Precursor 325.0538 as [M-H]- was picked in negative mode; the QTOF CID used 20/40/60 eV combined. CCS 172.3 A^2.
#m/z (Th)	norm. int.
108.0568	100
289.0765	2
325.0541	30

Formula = C13H15ClN4O2S
Precursor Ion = C13H14ClN4O2S-
Groups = sulfonamide; benzene ring; aryl chloride
Smiles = O=S(=O)(NCCn1cnnc1C1CC1)c1ccccc1Cl
